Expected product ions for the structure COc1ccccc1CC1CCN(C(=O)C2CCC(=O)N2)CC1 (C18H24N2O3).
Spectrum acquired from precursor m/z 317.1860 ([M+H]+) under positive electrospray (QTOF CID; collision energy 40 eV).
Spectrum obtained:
Peak,Peak m/z,INTENSITY
1,84.045,56
2,91.055,6
3,98.097,5
4,121.066,24
5,147.082,8
6,161.097,3
7,206.155,100
